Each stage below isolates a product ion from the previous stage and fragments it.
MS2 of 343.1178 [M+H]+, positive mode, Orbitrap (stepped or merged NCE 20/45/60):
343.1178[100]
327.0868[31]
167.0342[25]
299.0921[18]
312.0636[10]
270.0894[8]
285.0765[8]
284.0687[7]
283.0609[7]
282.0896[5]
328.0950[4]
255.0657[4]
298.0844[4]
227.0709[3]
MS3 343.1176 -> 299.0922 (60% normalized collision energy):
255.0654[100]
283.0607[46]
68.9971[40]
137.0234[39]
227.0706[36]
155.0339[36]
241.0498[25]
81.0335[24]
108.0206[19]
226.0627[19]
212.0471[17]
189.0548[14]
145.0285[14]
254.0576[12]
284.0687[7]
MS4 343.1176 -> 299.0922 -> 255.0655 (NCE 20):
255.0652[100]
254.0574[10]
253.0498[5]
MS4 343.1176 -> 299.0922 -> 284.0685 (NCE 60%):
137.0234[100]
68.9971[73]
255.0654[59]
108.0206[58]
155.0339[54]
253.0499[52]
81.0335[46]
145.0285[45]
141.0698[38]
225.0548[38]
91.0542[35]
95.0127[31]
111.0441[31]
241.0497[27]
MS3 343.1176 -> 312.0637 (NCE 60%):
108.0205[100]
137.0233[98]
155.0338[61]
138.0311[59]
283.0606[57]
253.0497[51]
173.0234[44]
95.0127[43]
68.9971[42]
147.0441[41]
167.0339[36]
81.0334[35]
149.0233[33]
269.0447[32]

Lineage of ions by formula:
C19H19O6+ -(C2H4O)-> C17H15O5+ -(C2H4O)-> C15H11O4+
C19H19O6+ -(C2H4O)-> C17H15O5+ -(CH3)-> C16H12O5+
C19H19O6+ -(C2H7)-> C17H12O6+
Question: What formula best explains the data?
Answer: C19H18O6
Question: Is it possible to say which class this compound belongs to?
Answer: Flavonoids / O-methylated flavonoids
Question: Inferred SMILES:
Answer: COc1cc(OC)c2c(=O)cc(-c3ccc(OC)c(OC)c3)oc2c1
Question: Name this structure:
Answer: 5,7,3',4'-Tetramethoxyflavone
Question: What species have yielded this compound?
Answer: Kaempferia parviflora, Boesenbergia rotunda and 2 more
